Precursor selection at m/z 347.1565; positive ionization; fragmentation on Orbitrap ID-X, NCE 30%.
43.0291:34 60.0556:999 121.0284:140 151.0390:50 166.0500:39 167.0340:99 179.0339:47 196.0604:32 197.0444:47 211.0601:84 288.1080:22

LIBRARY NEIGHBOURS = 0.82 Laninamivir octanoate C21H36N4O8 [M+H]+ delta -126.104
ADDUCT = [M+H]+
FORMULA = C13H22N4O7
PRECURSOR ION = C13H23N4O7+
FRAGMENTS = 211.0601 C10H11O5+, 197.0444 C9H9O5+, 179.0339 C9H7O4+, 167.0340 C8H7O4+, 166.0500 C8H8NO3+, 151.0390 C8H7O3+, 121.0284 C7H5O2+, 60.0556 CH6N3+
CLASS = Carboxylic acid derivatives
SMILES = COC(C(O)CO)C1OC(C(=O)O)=CC(N=C(N)N)C1NC(C)=O
NAME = Laninamivir
